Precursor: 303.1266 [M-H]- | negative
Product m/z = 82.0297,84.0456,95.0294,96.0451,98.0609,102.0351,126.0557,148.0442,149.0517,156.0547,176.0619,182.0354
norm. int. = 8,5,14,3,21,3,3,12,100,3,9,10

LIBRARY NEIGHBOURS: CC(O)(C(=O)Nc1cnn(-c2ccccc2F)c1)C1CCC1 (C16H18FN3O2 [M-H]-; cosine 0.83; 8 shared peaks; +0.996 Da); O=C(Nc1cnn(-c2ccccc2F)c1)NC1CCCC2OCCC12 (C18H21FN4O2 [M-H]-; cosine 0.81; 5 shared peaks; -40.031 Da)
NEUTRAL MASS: 304.1336
FORMULA: C15H17FN4O2
PRECURSOR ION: C15H16FN4O2-
SMILES: O=C(NCC1CC(O)C1)Nc1cnn(-c2ccccc2F)c1
INSTRUMENT: Bruker timsTOF Pro 2
COLLISION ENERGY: 40 eV
CCS: 174.5
